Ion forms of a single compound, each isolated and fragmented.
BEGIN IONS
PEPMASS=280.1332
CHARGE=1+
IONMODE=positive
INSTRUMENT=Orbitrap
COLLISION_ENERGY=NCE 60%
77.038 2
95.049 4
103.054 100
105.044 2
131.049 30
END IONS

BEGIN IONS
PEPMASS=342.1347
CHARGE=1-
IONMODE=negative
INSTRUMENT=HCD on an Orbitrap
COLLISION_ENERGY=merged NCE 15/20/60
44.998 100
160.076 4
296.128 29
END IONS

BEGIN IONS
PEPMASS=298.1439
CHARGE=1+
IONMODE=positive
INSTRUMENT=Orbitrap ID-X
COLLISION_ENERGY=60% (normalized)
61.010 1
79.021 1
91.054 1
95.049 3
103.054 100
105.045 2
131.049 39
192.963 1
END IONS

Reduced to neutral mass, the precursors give 297.1365 from 280.1332 as [M+H-H2O]+; 297.1365 from 342.1347 as [M+HCOO]-; 297.1366 from 298.1439 as [M+H]+.
Deduce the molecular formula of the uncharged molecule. C18H19NO3
Which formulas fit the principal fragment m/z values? from the [M+H]+ precursor, 131.049 C9H7O+, 103.054 C8H7+, 95.049 C6H7O+
Which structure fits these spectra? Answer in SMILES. COc1ccc(C(O)CNC(=O)C=Cc2ccccc2)cc1
State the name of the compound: (-)-aegeline
